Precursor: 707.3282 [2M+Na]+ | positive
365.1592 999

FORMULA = C18H22N4O3
PRECURSOR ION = C36H44N8NaO6+
INSTRUMENT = Bruker timsTOF Pro 2
COLLISION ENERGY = 40 eV
CCS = 252.9
